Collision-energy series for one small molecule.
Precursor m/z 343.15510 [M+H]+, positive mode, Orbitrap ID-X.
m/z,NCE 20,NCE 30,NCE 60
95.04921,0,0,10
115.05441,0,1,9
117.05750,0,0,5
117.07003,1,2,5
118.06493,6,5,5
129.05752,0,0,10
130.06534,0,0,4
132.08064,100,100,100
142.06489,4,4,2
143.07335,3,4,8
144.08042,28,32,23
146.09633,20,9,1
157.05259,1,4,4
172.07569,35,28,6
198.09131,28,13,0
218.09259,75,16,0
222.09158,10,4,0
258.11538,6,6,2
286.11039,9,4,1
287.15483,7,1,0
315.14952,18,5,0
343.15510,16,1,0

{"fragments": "172.07569 C11H10NO+, 144.08042 C10H10N+", "formula": "C21H18N4O", "smiles": "C(C)c1c(C(=O)Nc2ccc3ccccc3c2)nnn1-c1ccccc1"}
